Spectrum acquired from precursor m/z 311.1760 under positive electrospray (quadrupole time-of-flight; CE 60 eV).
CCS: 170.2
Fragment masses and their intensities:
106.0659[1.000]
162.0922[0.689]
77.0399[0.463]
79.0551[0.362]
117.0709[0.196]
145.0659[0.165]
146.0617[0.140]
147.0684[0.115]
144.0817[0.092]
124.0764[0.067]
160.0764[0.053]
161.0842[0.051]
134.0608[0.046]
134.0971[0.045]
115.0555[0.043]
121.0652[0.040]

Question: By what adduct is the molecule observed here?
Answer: [M+H]+
Question: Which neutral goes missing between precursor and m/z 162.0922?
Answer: C9H11NO
Question: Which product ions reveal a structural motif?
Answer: 77.0399 = phenyl
Question: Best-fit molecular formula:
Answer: C19H22N2O2
Question: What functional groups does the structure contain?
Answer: amide, methoxy, benzene ring, pyridine
Question: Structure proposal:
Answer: CCc1ccnc(C(=O)N2CCCc3c(C)ccc(OC)c32)c1
